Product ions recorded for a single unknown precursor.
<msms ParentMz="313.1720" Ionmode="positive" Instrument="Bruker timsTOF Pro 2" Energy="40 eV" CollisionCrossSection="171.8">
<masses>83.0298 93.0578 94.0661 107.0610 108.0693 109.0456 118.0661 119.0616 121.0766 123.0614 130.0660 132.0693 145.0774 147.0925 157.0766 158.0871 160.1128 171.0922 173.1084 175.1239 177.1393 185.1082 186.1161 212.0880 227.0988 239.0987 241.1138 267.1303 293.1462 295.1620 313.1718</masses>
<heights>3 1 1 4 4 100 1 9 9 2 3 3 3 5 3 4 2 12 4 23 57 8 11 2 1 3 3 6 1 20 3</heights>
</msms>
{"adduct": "[M+H]+", "neutral_losses": "H2O (water) to 295.1620", "formula": "C19H21FN2O", "smiles": "O=C(Cc1cccc(F)c1)Nc1ccccc1N1CCCCC1"}
